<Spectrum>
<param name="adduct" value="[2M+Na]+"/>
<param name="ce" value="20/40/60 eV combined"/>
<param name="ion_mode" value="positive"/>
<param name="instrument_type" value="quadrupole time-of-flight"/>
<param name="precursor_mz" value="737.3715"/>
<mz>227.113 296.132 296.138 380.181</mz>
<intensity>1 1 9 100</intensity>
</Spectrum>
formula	C17H23N7O2
precursor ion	C34H46N14NaO4+
fragments	380.181 C17H23N7NaO2+, 296.138 C15H19N3NaO2+
smiles	CC(NC(=O)N1CCN(C(=O)c2ccc(C)cc2)CC1)c1nnnn1C
name	N-[1-(1-methyl-1H-1,2,3,4-tetrazol-5-yl)ethyl]-4-(4-methylbenzoyl)piperazine-1-carboxamide
